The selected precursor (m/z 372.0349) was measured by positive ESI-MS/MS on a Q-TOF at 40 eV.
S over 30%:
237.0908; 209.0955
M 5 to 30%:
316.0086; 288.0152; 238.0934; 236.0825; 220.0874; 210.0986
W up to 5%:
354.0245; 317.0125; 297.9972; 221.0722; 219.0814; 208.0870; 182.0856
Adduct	[M+H]+
Neutral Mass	371.0269
Precursor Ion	C17H15BrN3O2+
Formula	C17H14BrN3O2
Rdbe	12
Smiles	CCC(=O)Nc1cc(Br)ccc1-c1nc2ccccc2nc1O
